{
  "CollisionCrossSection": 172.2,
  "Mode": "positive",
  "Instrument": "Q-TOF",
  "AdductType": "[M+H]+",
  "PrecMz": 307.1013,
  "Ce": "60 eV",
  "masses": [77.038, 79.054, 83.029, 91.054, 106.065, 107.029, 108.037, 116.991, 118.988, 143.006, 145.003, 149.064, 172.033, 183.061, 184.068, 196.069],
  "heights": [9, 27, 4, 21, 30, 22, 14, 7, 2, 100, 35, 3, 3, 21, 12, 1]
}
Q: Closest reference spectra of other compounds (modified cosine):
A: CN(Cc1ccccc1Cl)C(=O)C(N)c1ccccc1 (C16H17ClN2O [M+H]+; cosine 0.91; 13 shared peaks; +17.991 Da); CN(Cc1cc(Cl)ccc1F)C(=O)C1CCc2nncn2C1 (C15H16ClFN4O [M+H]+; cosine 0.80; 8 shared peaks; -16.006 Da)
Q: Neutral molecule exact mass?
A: 306.0935
Q: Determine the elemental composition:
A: C16H16ClFN2O
Q: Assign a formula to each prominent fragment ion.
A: 143.006 C7H5ClF+, 107.029 C7H4F+, 106.065 C7H8N+, 91.054 C7H7+, 79.054 C6H7+
Q: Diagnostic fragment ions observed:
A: 91.054 = benzyl/tropylium; 77.038 = phenyl
Q: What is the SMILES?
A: CN(Cc1ccc(Cl)c(F)c1)C(=O)C(N)c1ccccc1
Q: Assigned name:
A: 2-amino-N-[(4-chloro-3-fluorophenyl)methyl]-N-methyl-2-phenylacetamide
